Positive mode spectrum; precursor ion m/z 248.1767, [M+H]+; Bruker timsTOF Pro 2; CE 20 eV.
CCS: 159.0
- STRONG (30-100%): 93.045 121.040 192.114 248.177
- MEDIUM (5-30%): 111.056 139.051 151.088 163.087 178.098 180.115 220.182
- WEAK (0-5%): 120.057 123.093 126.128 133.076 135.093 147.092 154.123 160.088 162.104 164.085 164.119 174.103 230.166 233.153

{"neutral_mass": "247.1685", "precursor_ion": "C14H22N3O+", "formula": "C14H21N3O", "rdbe": "6", "groups": "amide", "smiles": "Cc1cnc(C(=O)N(CCC(C)C)C2CC2)cn1"}
